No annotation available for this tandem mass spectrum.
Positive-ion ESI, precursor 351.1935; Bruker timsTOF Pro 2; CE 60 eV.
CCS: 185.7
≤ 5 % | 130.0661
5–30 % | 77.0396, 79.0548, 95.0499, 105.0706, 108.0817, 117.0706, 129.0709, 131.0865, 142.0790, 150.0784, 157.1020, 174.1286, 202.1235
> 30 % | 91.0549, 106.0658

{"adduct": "[M+H]+", "formula": "C19H22N6O", "smiles": "Cn1cc2c(NCc3cccc(NC(=O)C4CCCC4)c3)ncnc2n1"}
